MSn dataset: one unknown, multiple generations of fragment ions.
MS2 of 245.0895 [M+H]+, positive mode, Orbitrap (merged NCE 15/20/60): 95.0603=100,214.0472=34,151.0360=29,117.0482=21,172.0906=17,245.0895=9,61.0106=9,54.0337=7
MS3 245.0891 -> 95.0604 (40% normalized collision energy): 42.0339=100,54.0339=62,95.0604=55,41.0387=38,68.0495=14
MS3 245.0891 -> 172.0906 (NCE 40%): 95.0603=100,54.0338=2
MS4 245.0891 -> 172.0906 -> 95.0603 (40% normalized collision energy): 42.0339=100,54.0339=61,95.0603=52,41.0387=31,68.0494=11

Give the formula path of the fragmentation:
C9H17N4S2+ -(C4H10N2S2)-> C5H7N2+
C9H17N4S2+ -(C2H3NS)-> C7H14N3S+ -(C2H7NS)-> C5H7N2+
Question: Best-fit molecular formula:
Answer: C9H16N4S2
Question: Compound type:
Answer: Organoheterocyclic compounds > Azoles > Imidazoles
Question: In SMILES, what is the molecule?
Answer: C(CNC(S)=NC)SCc1nc[nH]c1C
Question: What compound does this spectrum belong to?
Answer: Metiamide
